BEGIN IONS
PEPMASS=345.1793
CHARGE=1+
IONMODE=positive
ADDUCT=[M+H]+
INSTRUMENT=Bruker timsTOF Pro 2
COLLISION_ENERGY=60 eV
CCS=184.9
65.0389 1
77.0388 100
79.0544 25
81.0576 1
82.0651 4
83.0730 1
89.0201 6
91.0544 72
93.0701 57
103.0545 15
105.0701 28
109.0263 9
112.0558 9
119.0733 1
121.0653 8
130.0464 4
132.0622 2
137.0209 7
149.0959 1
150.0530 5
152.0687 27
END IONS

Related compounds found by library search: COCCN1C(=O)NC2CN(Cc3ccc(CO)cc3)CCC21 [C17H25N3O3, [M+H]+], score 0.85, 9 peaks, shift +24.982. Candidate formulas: C12H21FN8O3 (-0.1 ppm), C10H23F3N8S (+0.5 ppm), C17H23F3N2O2 (+2.5 ppm); 51 CHNOPSFCl formulas within 10 ppm. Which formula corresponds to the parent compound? C17H23F3N2O2. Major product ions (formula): 152.0687 C6H9F3N+; 105.0701 C8H9+; 93.0701 C7H9+; 91.0544 C7H7+; 77.0388 C6H5+. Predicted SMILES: c1cc(CNC(=O)C2CN(C)CC2C(F)(F)F)ccc1COCC.
